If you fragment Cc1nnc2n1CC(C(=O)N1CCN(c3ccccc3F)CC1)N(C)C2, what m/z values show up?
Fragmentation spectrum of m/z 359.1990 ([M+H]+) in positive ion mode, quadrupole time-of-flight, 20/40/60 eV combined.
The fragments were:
above 30% of base peak	151.098 / 359.200 [C18H24FN6O+]
5-30%	110.072 / 181.114 [C10H14FN2+]
below 5%	82.066 [C5H8N+] / 84.056 [C3H6N3+] / 123.092 / 125.083 [C5H9N4+] / 134.072 [C7H8N3+] / 138.072 [C8H9FN+] / 149.082 [C7H9N4+] / 179.095 [C8H11N4O+]
CCS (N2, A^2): 189.0
